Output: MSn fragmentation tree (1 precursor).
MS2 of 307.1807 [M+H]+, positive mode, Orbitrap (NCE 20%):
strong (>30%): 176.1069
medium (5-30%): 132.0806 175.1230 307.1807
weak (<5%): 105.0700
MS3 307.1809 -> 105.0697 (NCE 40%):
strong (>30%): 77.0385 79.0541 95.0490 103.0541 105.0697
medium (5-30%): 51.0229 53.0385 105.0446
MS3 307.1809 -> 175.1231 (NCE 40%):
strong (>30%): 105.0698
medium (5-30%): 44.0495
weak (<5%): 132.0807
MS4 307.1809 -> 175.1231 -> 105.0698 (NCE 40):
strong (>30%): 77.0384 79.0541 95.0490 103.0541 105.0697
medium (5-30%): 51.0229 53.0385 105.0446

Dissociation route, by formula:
C20H23N2O+ -(C12H14N2O)-> C8H9+
C20H23N2O+ -(C9H8O)-> C11H15N2+ -(C3H6N2)-> C8H9+
What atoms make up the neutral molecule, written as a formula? C20H22N2O
Any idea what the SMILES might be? Cc1cccc(CC(=O)NCCn2c(C)cc3ccccc32)c1
